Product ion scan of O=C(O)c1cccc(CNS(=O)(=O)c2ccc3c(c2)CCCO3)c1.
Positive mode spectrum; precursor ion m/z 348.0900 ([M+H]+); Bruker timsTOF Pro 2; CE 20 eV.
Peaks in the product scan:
134.060 999 = C8H8NO+ | 135.045 54 = C8H7O2+ | 106.067 52 | 197.027 32 = C9H9O3S+ | 348.093 27 = C17H18NO5S+
